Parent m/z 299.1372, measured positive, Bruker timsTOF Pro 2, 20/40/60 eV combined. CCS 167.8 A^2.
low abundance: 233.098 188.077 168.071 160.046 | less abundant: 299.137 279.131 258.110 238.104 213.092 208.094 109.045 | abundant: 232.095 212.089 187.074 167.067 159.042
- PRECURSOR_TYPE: [M+H]+
- Monoisotopic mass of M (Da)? 298.1293
- Which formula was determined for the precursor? C15H18F3N2O+
- Major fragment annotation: 232.095 C11H13F3NO+, 212.089 C11H12F2NO+, 187.074 C10H10F3+
- Calculated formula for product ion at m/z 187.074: C10H10F3+
- Which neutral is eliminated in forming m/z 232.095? C4H5N
- Which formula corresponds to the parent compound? C15H17F3N2O
- Unsaturation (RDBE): 7
- Key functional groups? amide; nitrile; benzene ring; trifluoromethyl
- Please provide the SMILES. CC(CC#N)NC(=O)C(C)(C)c1cccc(C(F)(F)F)c1
